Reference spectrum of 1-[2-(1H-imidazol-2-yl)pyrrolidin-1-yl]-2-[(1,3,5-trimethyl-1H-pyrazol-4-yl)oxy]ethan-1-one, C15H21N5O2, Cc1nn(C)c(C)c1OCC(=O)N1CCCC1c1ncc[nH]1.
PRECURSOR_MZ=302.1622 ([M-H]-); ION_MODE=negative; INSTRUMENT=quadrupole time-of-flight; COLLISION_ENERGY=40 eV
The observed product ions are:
strong (>30%): 107.0620 [C6H7N2-] 119.0598 110.0487
medium (5-30%): 136.0873 [C7H10N3-] 125.0707 117.0479 [C7H5N2-] 106.0533 [C6H6N2-]
weak (<5%): 137.0711
